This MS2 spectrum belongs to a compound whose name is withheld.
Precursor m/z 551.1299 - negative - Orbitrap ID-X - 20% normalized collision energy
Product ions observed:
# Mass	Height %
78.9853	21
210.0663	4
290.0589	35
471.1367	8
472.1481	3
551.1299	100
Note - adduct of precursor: [M-H]-
Which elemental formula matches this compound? C26H22F2N6O4S
Enter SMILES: Cc1cc2cc(C(=O)c3cnn(-c4cnc(Oc5c(F)cccc5F)cc4C)c3N)[nH]c2cc1NS(C)(=O)=O
